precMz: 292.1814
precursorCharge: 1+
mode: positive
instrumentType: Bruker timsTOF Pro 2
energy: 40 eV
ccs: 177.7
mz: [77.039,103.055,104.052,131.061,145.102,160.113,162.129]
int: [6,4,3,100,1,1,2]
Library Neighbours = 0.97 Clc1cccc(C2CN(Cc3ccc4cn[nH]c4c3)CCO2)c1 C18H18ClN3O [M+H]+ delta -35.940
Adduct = [M+H]+
Candidate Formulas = C16H22FN3O (-1.9 ppm), C19H21N3 (+2.0 ppm), C11H22F5N3 (+2.5 ppm), C11H25N5O2S (+4.2 ppm), C13H26ClN3O2 (+9.5 ppm); 11 CHNOPSFCl formulas within 10 ppm
Formula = C19H21N3
Fragments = 131.061 C8H7N2+; 103.055 C8H7+; 77.039 C6H5+
Smiles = Cc1ccccc1C1CCN(Cc2ccc3cn[nH]c3c2)C1
